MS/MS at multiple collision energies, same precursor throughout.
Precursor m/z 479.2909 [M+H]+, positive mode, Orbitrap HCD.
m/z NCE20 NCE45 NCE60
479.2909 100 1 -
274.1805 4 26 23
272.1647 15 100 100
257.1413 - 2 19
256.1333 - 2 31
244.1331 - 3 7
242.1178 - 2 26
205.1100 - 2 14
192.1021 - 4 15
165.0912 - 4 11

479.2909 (C29H39N2O4+) rules the low-energy spectrum, and 272.1647 (C17H22NO2+) rules the high-energy one.
What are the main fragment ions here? 274.1805 C17H24NO2+, 272.1647 C17H22NO2+, 257.1413 C16H19NO2+, 256.1333 C16H18NO2+, 242.1178 C15H16NO2+, 205.1100 C12H15NO2+, 192.1021 C11H14NO2+, 165.0912 C10H13O2+. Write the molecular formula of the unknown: C29H38N2O4. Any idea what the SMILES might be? CCC1CN2CCc3cc(OC)c(OC)cc3C2CC1CC1=NCCc2cc(OC)c(OC)cc21.
